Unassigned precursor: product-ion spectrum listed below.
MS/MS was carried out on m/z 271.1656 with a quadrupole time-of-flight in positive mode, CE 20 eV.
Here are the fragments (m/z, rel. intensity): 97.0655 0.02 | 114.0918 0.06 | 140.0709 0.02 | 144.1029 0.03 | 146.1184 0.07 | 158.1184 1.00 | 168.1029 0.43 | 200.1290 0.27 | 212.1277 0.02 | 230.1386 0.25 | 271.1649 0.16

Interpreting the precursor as [M+H]+ gives M = 271.1656 - 1.0073, i.e. 270.1583 Da.
Entry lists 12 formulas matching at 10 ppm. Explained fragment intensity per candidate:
C13H22N2O4 +1.4 ppm, 100%
C11H24F2N2OS +2.2 ppm, 27%
C7H23N6O3P +5.2 ppm, 52%
Result: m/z 158.1184 explained (C8H16NO2+, C13H22N2O4); not explained (C7H23N6O3P).
The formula C13H22N2O4 best accounts for the observed fragments, at +1.4 ppm and RDBE 4.
Annotated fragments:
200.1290 C10H18NO3+, loss of C3H5NO
168.1029 C9H14NO2+, loss of C4H9NO2
158.1184 C8H16NO2+, loss of C5H7NO2
146.1184 C7H16NO2+, loss of C6H7NO2
144.1029 C7H14NO2+, loss of C6H9NO2
114.0918 C6H12NO+, loss of C7H11NO3
Substructures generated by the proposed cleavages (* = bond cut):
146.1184 *N1CC(OC)CC1COC
144.1029 *N1CC(OC)CC1COC
These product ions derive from COCC1CC(OC)CN1C(=O)C1CN(C(C)=O)C1, molecular formula C13H22N2O4.
